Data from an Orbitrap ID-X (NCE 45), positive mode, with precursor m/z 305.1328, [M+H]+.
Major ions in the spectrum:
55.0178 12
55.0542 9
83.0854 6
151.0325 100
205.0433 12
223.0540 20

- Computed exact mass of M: 304.1245
- What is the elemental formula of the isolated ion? C16H21N2O2S+
- Determine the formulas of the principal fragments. 223.0540 C10H11N2O2S+; 205.0433 C10H9N2OS+; 151.0325 C7H7N2S+; 83.0854 C6H11+; 55.0542 C4H7+; 55.0178 C3H3O+
- Formula: C16H20N2O2S
- Which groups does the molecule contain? carboxylic acid, thioether, benzene ring, imidazole
- Which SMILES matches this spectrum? C1CCCCC1n1c(SCCC(=O)O)nc2ccccc21
